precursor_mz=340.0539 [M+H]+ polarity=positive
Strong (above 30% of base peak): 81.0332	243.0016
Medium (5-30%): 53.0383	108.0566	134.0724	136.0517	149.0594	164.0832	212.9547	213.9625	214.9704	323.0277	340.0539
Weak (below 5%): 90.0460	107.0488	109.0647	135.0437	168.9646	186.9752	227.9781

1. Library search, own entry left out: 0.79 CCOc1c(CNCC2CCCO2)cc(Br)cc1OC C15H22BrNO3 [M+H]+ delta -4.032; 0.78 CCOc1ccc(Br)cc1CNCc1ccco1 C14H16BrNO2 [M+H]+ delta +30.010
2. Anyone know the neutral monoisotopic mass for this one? 339.0470
3. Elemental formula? C15H18BrNO3
4. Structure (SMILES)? CCOc1c(CNCc2ccco2)cc(Br)cc1OC
5. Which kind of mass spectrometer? Orbitrap ID-X
6. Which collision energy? merged NCE 15/20/60
